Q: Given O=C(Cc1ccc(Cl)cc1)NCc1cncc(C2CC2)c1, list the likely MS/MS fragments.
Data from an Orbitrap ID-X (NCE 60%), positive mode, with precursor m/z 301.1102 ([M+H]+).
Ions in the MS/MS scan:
5–30 % | 131.0725 [C9H9N+],130.0647 [C9H8N+],103.0538 [C8H7+],79.0538 [C6H7+]
> 30 % | 149.1069 [C9H13N2+],147.0912 [C9H11N2+],133.0881 [C9H11N+],132.0803 [C9H10N+],125.0148 [C7H6Cl+],117.0568 [C8H7N+],105.0694
